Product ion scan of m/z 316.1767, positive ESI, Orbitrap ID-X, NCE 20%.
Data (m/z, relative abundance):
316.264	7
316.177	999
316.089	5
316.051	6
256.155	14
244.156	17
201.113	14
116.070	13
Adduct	[M+H]+
Formula	C16H21N5O2
Smiles	COCC(=O)N1CCN(c2cc(-n3cccc3)nc(C)n2)CC1
